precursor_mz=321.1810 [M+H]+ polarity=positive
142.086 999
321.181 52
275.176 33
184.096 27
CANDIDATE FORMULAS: C17H24N2O4 (+0.4 ppm), C14H25FN2O5 (-3.2 ppm), C12H24F4N2O3 (+4.4 ppm); 13 CHNOPSFCl formulas within 5 ppm
FORMULA: C17H24N2O4
FRAGMENTS: 275.176 C16H23N2O2+; 142.086 C7H12NO2+
SMILES: CCOc1ccc(NC(=O)CC(C(=O)O)N2CCCCC2)cc1
INSTRUMENT: Orbitrap ID-X
COLLISION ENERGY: NCE 30
